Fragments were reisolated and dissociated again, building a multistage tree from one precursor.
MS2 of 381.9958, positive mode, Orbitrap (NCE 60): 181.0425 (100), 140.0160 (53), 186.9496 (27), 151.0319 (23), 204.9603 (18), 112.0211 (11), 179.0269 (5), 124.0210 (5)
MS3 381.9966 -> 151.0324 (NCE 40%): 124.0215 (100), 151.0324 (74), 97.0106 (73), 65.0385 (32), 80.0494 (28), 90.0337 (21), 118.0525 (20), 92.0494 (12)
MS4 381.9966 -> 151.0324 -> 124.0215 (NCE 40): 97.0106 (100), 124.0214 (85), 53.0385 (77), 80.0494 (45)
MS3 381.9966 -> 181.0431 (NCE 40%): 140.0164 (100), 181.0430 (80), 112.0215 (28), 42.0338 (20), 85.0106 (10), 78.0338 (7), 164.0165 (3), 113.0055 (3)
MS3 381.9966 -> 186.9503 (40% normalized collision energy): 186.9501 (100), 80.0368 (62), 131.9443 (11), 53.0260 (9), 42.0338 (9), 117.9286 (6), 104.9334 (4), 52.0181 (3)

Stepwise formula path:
C13H13BrN5O2S+ -(C6H6BrN3O2)-> C7H7N2S+ -(CHN)-> C6H6NS+
C13H13BrN5O2S+ -(C5H4BrN3O)-> C8H9N2OS+
C13H13BrN5O2S+ -(C8H9N3OS)-> C5H4BrN2O+
- Which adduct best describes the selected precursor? [M+H]+
- Which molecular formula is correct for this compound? C13H12BrN5O2S
- Substance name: 4-bromo-N-(2,6-dimethyl-4-oxothieno[2,3-d]pyrimidin-3(4H)-yl)-1-methyl-1H-pyrazole-3-carboxamide
- Which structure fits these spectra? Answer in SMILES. Cc1cc2c(=O)n(NC(=O)c3nn(C)cc3Br)c(C)nc2s1
